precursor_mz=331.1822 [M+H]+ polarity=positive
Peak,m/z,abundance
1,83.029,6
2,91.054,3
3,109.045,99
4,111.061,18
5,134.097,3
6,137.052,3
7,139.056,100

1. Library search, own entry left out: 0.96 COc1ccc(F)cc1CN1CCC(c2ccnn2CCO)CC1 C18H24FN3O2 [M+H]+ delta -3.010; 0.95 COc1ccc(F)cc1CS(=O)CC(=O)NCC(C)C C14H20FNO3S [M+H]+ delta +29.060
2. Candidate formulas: C11H25ClF2N6O (+0.8 ppm), C19H23FN2O2 (+1.7 ppm), C19H26N2OS (-5.0 ppm), C14H29F2O4P (-6.8 ppm), C15H29ClF2O3 (-7.3 ppm); 37 CHNOPSFCl formulas within 10 ppm
3. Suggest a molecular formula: C19H23FN2O2
4. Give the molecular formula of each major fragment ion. 139.056 C8H8FO+; 111.061 C7H8F+; 109.045 C7H6F+; 91.054 C7H7+; 83.029 C5H4F+
5. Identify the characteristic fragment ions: 109.045 = fluorobenzyl, 91.054 = benzyl/tropylium
6. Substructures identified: amide, methoxy, tertiary amine, benzene ring, aryl fluoride
7. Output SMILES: COc1ccc(F)cc1CN(C)CC(=O)Nc1cccc(C)c1C
8. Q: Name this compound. N-(2,3-dimethylphenyl)-2-{[(5-fluoro-2-methoxyphenyl)methyl](methyl)amino}acetamide
9. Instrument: Bruker timsTOF Pro 2
10. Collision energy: 40 eV
11. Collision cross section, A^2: 176.3
